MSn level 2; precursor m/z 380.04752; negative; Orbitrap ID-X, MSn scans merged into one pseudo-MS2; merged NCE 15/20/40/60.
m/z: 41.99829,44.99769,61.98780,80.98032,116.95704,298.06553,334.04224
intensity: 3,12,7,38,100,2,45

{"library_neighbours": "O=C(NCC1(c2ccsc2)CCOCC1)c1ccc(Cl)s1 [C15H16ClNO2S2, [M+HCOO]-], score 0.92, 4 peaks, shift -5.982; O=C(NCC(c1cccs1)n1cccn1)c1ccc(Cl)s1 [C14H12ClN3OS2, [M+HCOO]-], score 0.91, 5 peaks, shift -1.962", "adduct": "[M+HCOO]-", "neutral_mass": "335.0495", "candidate_formulas": "C14H16Cl2FNO3 (+0.6 ppm), C15H14ClN3O2S (-0.6 ppm), C8H13F4N5OS2 (-1.3 ppm); 47 CHNOPSFCl formulas within 5 ppm", "formula": "C15H14ClN3O2S", "smiles": "Cn1cc(-c2ccco2)nc1CCNC(=O)c1ccc(Cl)s1"}
